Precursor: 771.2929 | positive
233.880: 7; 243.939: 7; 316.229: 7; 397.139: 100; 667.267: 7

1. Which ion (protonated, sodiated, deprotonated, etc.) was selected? [2M+Na]+
2. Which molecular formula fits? C19H23ClN4O2
3. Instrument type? Bruker timsTOF Pro 2
4. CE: 20 eV
5. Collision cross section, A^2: 263.9
